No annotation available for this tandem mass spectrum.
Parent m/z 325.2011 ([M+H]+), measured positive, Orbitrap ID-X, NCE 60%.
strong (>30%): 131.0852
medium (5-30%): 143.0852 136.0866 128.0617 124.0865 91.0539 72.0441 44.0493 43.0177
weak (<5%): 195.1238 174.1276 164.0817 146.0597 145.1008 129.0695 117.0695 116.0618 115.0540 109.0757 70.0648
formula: C19H24N4O
smiles: CN(C(=O)Cn1nnc2c1CCCC2)C1CCCc2ccccc21
